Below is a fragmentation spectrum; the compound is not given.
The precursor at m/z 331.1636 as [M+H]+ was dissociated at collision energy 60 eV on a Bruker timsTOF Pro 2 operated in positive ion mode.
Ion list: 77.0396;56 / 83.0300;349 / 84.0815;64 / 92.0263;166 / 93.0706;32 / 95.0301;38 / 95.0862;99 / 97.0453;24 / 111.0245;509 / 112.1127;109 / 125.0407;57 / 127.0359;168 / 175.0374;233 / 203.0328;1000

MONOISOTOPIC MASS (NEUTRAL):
330.1555
Which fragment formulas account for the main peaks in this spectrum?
203.0328 C9H6F3O2+, 175.0374 C8H6F3O+, 127.0359 C7H5F2+, 112.1127 C7H14N+, 83.0300 C2H5F2O+
What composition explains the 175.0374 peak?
C8H6F3O+
Determine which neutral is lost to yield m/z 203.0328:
C7H16N2
Which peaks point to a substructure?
84.0815 = tetrahydropyridinium (piperidine type)
State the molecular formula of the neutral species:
C16H21F3N2O2
Ring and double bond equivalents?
6
Contained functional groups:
amide, primary amine, benzene ring, piperidine, trifluoromethyl
Write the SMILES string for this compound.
CC(N)C1CCCCN1C(=O)c1ccc(OCC(F)(F)F)cc1
